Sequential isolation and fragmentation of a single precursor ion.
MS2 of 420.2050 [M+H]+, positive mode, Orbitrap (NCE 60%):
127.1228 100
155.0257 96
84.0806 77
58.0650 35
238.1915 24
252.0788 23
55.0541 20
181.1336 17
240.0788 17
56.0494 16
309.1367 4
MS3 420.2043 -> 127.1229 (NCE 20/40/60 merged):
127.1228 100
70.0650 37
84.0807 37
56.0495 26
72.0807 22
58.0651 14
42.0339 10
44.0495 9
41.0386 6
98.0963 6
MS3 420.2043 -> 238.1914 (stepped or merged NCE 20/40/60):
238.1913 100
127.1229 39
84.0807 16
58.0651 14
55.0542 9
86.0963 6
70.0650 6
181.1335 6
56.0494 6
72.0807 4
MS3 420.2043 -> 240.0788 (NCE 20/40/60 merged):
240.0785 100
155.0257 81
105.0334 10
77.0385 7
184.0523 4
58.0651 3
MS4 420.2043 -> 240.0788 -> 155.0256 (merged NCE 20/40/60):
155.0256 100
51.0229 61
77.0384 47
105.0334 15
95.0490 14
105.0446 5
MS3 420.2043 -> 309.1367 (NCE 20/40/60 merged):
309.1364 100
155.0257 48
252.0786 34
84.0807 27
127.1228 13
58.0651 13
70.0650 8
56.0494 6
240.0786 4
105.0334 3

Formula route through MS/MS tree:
C22H31ClN3O3+ -(C15H16ClNO3)-> C7H15N2+
C22H31ClN3O3+ -(C9H7ClO2)-> C13H24N3O+
C22H31ClN3O3+ -(C10H16N2O)-> C12H15ClNO2+ -(C4H7NO)-> C8H8ClO+
C22H31ClN3O3+ -(C6H9NO)-> C16H22ClN2O2+
Elemental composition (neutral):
C22H30ClN3O3
SMILES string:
COc1ccc(CC(=O)N2CCCN(C3CCN(CC4CC4)C3=O)CC2)cc1Cl
What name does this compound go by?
3-{4-[2-(3-CHLORO-4-METHOXYPHENYL)ACETYL]-1,4-DIAZEPAN-1-YL}-1-(CYCLOPROPYLMETHYL)PYRROLIDIN-2-ONE
